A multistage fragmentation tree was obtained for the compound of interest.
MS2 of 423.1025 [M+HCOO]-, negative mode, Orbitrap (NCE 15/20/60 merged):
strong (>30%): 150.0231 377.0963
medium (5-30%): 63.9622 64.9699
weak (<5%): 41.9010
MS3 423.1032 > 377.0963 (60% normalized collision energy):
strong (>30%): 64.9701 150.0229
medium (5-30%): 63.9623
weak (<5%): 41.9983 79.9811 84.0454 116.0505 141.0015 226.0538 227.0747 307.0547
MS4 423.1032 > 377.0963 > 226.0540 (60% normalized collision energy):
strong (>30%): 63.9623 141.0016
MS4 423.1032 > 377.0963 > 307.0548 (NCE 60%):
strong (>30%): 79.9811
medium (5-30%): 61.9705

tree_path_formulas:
C19H20FN2O6S- -(CH2O2)-> C18H18FN2O4S- -(C8H6FNO)-> C10H12NO3S-
C19H20FN2O6S- -(CH2O2)-> C18H18FN2O4S- -(CH7FO2)-> C17H11N2O2S-
Q: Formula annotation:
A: C18H19FN2O4S
Q: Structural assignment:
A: Cc1cc(NC(=O)c2cccc(S(=O)(=O)NC3CCOC3)c2)ccc1F
